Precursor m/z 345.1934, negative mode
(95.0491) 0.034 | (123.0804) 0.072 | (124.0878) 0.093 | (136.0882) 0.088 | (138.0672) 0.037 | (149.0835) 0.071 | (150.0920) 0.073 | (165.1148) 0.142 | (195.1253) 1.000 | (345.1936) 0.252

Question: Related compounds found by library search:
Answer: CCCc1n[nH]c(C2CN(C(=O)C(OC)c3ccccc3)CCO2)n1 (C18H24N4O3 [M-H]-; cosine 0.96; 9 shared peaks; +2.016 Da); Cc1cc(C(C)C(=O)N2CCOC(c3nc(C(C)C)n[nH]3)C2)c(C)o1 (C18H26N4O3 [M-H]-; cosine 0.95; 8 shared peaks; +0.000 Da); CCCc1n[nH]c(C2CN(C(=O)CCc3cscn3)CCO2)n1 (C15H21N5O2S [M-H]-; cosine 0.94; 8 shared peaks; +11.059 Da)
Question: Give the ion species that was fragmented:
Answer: [M-H]-
Question: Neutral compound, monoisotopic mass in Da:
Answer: 346.2005
Question: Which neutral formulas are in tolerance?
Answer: C18H26N4O3 (+0.5 ppm), C16H31N2O4P (-4.2 ppm), C14H22N10O (+8.3 ppm), C18H31FO3S (+8.3 ppm), C15H30N4O3S (-9.2 ppm); 28 CHNOPSFCl formulas within 10 ppm
Question: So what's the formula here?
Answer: C18H26N4O3
Question: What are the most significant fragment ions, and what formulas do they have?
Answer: 195.1253 C9H15N4O-; 165.1148 C8H13N4-; 124.0878 C6H10N3-
Question: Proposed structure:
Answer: CCCc1n[nH]c(C2CN(C(=O)C(C)c3cc(C)oc3C)CCO2)n1
Question: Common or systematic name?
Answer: 2-(2,5-dimethylfuran-3-yl)-1-[2-(3-propyl-1H-1,2,4-triazol-5-yl)morpholin-4-yl]propan-1-one
Question: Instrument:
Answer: Bruker timsTOF Pro 2
Question: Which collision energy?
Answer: stepped 20/40/60 eV
Question: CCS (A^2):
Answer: 189.4
